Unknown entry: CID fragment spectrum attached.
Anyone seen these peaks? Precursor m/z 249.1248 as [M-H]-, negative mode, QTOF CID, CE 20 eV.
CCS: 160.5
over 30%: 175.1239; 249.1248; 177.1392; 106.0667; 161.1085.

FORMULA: C13H18N2O3
SMILES: CCc1ccnc(C(=O)N(CC(=O)O)C(C)C)c1
